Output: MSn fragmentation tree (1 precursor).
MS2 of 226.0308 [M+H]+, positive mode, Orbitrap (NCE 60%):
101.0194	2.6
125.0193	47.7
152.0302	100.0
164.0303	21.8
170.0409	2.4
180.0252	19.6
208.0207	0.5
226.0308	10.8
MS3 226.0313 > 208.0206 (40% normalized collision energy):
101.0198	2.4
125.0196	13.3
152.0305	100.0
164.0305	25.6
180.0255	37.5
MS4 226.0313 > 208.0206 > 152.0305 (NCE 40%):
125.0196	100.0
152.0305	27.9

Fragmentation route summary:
C10H6F2NO3+ -(H2O)-> C10H4F2NO2+ -(C2O2)-> C8H4F2N+
FORMULA: C10H5F2NO3
SMILES: O=C(O)c1c[nH]c2cc(F)c(F)cc2c1=O
